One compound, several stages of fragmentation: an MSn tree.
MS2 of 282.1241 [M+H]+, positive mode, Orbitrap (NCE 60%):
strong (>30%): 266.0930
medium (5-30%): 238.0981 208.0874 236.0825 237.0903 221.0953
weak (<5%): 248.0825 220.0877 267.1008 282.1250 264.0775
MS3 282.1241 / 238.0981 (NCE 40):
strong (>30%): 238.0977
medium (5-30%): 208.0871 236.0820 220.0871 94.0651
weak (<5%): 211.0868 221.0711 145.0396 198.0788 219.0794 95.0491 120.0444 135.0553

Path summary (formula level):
C16H16N3O2+, minus C2H4O gives C14H12N3O+
FORMULA: C16H15N3O2
SMILES: COc1cc2ncnc(Nc3ccccc3)c2cc1OC
NAME: 6,7-dimethoxy-N-phenylquinazolin-4-amine
